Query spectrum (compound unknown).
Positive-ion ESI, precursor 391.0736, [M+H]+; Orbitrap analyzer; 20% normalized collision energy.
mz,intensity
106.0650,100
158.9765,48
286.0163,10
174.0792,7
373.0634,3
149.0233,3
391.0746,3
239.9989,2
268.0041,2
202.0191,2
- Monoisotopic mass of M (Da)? 390.0650
- Calculated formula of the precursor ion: C18H17Cl2N4O2+
- Note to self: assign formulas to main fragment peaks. 373.0634 C18H15Cl2N4O+; 158.9765 C7H5Cl2+; 106.0650 C7H8N+
- What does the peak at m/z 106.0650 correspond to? C7H8N+
- Loss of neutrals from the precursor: H2O (water) to 373.0634
- What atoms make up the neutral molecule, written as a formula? C18H16Cl2N4O2
- Unsaturation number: 12
- functional_groups: amide; alcohol; benzene ring; aryl chloride
- Structure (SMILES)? Cc1c(C(=O)Nc2ccc(CO)cc2)nnn1Cc1ccc(Cl)c(Cl)c1
- So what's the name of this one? SCD inhibitor 1
